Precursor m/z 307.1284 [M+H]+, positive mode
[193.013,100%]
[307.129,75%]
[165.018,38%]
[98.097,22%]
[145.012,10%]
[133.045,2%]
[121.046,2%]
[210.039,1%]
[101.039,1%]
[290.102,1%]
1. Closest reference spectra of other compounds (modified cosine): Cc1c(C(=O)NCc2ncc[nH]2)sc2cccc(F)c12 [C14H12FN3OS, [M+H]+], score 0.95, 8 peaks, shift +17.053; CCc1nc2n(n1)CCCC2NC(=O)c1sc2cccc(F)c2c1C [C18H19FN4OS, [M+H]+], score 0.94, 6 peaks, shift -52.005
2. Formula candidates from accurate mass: C16H19FN2OS (+3.0 ppm), C10H21F3N2O3S (-4.5 ppm), C19H18N2S (+6.7 ppm), C17H20FO2P (+8.6 ppm); 41 CHNOPSFCl formulas within 10 ppm
3. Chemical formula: C16H19FN2OS
4. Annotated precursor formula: C16H20FN2OS+
5. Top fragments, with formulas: 193.013 C10H6FOS+, 165.018 C9H6FS+, 98.097 C6H12N+
6. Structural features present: amide; secondary amine; benzene ring; piperidine; thiophene; aryl fluoride
7. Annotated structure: Cc1c(C(=O)NC2CCNCC2C)sc2cccc(F)c12
8. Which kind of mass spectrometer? Bruker timsTOF Pro 2
9. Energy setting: stepped 20/40/60 eV
10. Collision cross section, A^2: 174.4
